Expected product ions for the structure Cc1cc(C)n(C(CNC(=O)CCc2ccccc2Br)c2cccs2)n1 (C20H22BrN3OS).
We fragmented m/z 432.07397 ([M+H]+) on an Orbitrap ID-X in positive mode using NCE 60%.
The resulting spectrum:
<x>126.03696 182.98035 104.06180 99.02603 93.05706 97.01040 168.96468 97.07582</x>
<RelativeIntensity>100 47 23 16 8 6 5 3</RelativeIntensity>
